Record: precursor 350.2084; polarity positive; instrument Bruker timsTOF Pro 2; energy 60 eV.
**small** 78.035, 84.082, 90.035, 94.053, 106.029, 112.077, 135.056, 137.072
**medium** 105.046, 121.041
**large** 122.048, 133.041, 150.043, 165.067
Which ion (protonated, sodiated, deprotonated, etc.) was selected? [M+H]+. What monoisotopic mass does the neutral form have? 349.2002. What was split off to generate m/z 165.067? C10H19NO2. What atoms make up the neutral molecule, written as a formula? C18H27N3O4. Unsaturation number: 7. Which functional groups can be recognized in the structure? ester; methoxy; urea; pyridine; piperidine. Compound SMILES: COc1ccc(NC(=O)N2CCC(C(=O)OC(C)(C)C)CC2)c(C)n1. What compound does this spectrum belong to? tert-butyl 1-[(6-methoxy-2-methylpyridin-3-yl)carbamoyl]piperidine-4-carboxylate.
